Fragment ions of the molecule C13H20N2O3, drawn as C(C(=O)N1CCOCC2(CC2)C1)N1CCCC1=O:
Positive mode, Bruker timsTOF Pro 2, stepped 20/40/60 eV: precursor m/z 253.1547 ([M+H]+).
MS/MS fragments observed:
69.034; 4 C4H5O+ | 70.066; 13 C4H8N+ | 98.060; 100 C5H8NO+ | 126.055; 40 C6H8NO2+ | 128.107; 11 C7H14NO+ | 169.097; 11 C8H13N2O2+ | 235.145; 6 C13H19N2O2+ | 253.155; 17 C13H21N2O3+
